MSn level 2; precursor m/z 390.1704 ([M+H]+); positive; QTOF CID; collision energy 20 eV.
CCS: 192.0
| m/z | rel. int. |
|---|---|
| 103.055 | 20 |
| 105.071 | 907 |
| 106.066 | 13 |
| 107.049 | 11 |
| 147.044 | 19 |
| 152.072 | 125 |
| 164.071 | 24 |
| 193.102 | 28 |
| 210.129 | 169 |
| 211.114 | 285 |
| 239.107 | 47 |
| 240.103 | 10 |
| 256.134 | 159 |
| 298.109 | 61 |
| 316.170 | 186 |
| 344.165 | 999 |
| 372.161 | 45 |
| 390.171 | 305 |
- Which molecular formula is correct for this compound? C24H23NO4
- Structure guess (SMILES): Cc1cccc(COc2cccc(CC(=O)Nc3cccc(CC(=O)O)c3)c2)c1
- Identity: 2-[3-(2-{3-[(3-methylphenyl)methoxy]phenyl}acetamido)phenyl]acetic acid
